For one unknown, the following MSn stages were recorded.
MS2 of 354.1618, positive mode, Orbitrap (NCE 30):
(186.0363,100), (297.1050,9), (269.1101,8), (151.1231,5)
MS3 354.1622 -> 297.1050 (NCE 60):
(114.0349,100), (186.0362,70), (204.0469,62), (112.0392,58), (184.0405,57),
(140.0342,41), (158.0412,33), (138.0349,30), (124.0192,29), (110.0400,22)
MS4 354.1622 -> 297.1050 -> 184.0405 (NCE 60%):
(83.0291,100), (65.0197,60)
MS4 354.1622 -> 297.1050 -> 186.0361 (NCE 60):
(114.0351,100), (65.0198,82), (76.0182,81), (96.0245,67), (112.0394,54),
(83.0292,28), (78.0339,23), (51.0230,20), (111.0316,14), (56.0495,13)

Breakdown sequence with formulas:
C17H22F2N3O3+ -(C3H7N)-> C14H15F2N2O3+ -(C6H9NO)-> C8H6F2NO2+
adduct: [M+H]+
formula: C17H21F2N3O3
smiles: O=C(c1cccnc1OCC(F)F)N1CCCC(C(=O)NC2CC2)C1
